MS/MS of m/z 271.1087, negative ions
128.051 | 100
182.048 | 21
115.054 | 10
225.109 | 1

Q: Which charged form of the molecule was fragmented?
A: [M-H]-
Q: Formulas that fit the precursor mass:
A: C15H16N2O3 (-0.4 ppm), C10H17ClN6O (+2.7 ppm), C8H21N2O6P (+8.3 ppm), C9H18F2N2O5 (-8.8 ppm); 27 CHNOPSFCl formulas within 10 ppm
Q: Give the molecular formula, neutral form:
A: C15H16N2O3
Q: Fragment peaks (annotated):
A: 182.048 C11H6N2O-, 128.051 C9H6N-
Q: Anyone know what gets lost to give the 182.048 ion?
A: C4H9O2
Q: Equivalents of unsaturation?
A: 9
Q: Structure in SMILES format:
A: CCCN(CC(=O)O)C(=O)c1cccc2ccncc12
Q: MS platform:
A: Bruker timsTOF Pro 2
Q: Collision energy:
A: 40 eV
Q: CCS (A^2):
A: 167.1
